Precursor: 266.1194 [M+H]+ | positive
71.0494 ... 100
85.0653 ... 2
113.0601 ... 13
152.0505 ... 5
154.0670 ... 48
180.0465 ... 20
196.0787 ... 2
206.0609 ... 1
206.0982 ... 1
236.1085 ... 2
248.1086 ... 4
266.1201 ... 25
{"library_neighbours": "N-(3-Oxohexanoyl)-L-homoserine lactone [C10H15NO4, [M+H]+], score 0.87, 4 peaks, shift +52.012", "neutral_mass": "265.1114", "formula": "C14H16FNO3", "rdbe": "7", "smiles": "O=C(CC1CCCO1)N1CCOc2ccc(F)cc21", "name": "1-(6-fluoro-3,4-dihydro-2H-1,4-benzoxazin-4-yl)-2-(oxolan-2-yl)ethan-1-one", "instrument": "Bruker timsTOF Pro 2", "collision_energy": "20 eV", "ccs": "155.8"}
